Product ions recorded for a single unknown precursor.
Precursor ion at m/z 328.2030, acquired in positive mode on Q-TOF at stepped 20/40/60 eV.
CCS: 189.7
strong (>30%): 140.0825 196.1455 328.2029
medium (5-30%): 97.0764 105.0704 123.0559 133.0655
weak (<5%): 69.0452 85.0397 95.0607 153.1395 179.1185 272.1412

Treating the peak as [M+H]+ leaves a neutral of 328.2030 - 1.0073 = 327.1957 Da.
10 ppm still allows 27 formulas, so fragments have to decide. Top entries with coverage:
C16H26FN3O3 -0.3 ppm, 97%
C19H25N3O2 +3.2 ppm, 100%
C16H29N3O2S -7.1 ppm, 97%
C12H22FN9O +7.9 ppm, 97%
C19H25N3O2 accounts for the largest share of fragment intensity and is selected (+3.2 ppm, RDBE 9).
Key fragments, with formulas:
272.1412 C15H18N3O2+, loss of butene (C4H8)
196.1455 C10H18N3O+, loss of C9H8O
140.0825 C6H10N3O+, loss of C13H16O
133.0655 C9H9O+, loss of C10H17N3O
123.0559 C6H7N2O+, loss of C13H19NO
105.0704 C8H9+, loss of C11H17N3O2
97.0764 C5H9N2+, loss of C14H17NO2
This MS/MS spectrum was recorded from CCc1c(C(=O)NC2COc3ccc(C)cc32)cnn1CC(C)C, which has the formula C19H25N3O2.
A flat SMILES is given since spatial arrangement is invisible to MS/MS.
